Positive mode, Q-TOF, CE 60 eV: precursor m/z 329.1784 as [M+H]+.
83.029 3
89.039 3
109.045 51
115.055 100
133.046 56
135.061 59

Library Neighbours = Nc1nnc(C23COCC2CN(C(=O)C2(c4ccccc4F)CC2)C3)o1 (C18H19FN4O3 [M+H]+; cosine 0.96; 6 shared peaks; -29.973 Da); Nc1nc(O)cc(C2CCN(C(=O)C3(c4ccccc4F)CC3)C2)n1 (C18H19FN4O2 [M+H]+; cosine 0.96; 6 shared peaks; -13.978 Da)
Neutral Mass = 328.1699
Candidate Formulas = C18H21FN4O (+3.6 ppm), C15H25FN4OS (-6.7 ppm), C13H28O9 (-6.7 ppm), C11H18F2N10 (+8.3 ppm), C17H29ClN2S (-8.8 ppm); 37 CHNOPSFCl formulas within 10 ppm
Formula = C18H21FN4O
Fragments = 135.061 C9H8F+; 133.046 C9H6F+; 109.045 C7H6F+
Smiles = O=C(N1CCCC(Cn2cncn2)C1)C1(c2cccc(F)c2)CC1
